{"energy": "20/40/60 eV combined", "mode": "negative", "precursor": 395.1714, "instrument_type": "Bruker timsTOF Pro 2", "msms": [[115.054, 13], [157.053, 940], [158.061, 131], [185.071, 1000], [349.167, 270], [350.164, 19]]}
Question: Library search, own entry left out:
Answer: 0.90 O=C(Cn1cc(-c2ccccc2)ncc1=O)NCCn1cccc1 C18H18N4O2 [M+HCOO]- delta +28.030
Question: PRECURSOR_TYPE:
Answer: [M+HCOO]-
Question: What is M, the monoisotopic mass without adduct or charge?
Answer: 350.1743
Question: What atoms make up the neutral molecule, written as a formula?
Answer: C20H22N4O2
Question: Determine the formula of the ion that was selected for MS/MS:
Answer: C21H23N4O4-
Question: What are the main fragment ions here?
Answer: 349.167 C20H21N4O2-, 185.071 C11H9N2O-
Question: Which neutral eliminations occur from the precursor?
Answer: CH2O2 (formic acid from the adduct) to 349.167
Question: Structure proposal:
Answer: N#CC1CCC(CNC(=O)Cn2nc(-c3ccccc3)ccc2=O)CC1
